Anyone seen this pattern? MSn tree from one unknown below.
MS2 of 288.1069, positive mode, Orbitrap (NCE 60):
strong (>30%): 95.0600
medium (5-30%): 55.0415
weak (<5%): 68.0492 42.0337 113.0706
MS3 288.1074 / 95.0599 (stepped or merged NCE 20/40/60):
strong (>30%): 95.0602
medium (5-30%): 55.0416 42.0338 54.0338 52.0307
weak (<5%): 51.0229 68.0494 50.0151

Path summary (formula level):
C11H13F3N5O+, minus C6H6F3N3O gives C5H7N2+
1. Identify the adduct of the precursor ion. [M+H]+
2. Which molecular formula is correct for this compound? C11H12F3N5O
3. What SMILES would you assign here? Cn1ccc(CNC(=O)c2cc(C(F)(F)F)n(C)n2)n1
